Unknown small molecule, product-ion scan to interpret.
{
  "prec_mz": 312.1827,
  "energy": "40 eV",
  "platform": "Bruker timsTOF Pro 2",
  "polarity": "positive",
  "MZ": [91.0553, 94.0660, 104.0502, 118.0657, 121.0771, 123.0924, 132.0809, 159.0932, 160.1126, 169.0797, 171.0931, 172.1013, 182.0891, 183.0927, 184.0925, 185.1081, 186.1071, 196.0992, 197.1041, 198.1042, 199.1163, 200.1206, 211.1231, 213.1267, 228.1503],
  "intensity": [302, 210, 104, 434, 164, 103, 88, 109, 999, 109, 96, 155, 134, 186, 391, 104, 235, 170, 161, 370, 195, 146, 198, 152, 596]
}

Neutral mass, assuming [M+H]+: 312.1827 - 1.0073 = 311.1754 Da.
A 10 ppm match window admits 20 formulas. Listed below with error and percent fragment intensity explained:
C14H22FN5O2 -1.1 ppm, 75%
C17H21N5O +2.6 ppm, 83%
C14H25N5OS -8.2 ppm, 63%
Of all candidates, C17H21N5O explains the product ions best (+2.6 ppm, RDBE 10).
Top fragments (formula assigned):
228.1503 C14H18N3+, loss of C3H4N2O
211.1231 C14H15N2+, loss of C3H7N3O
198.1042 C12H12N3+, loss of C5H10N2O
196.0992 C13H12N2+, loss of C4H10N3O
183.0927 C12H11N2+, loss of C5H11N3O
172.1013 C11H12N2+, loss of C6H10N3O
121.0771 C7H9N2+, loss of C10H13N3O
94.0660 C6H8N+, loss of C11H14N4O
91.0553 C7H7+, loss of C10H15N5O
These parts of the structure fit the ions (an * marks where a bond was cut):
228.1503 *CNc1cnn(-c2ccccc2C)c1CCC
172.1013 *Cc1c(*)cnn1-c1ccccc1C
91.0553 *c1ccccc1C
ID: CCCc1c(NCc2nc(C)no2)cnn1-c1ccccc1C  FORMULA: C17H21N5O
